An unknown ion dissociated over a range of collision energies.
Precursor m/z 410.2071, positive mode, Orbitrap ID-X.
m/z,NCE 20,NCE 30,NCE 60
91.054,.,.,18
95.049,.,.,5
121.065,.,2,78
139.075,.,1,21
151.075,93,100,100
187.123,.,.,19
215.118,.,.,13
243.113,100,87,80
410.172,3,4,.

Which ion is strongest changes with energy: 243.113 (C14H15N2O2+) at the low end, 151.075 (C9H11O2+) at the high end.
adduct: [M+H]+
fragments: 243.113 C14H15N2O2+; 215.118 C13H15N2O+; 187.123 C12H15N2+; 151.075 C9H11O2+; 139.075 C8H11O2+; 121.065 C8H9O+; 91.054 C7H7+
formula: C23H27N3O4
name: N-[(2,4-DIMETHOXYPHENYL)METHYL]-5-METHYL-6-OXO-5H,6H,6AH,7H,8H,9H,10H-PYRIDO[1,2-A]QUINOXALINE-3-CARBOXAMIDE
smiles: COc1ccc(CNC(=O)c2ccc3c(c2)N(C)C(=O)C2CCCCN32)c(OC)c1
